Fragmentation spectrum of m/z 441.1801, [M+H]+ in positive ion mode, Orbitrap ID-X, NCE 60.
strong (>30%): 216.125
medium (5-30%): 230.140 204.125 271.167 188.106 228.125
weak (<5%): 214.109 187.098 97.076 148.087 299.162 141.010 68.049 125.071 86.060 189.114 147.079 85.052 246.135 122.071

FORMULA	C22H25ClN6O2
SMILES	Cc1cc(C)n(-c2cc(N3CCN(C(=O)COc4ccc(Cl)cc4)CC3)nc(C)n2)n1
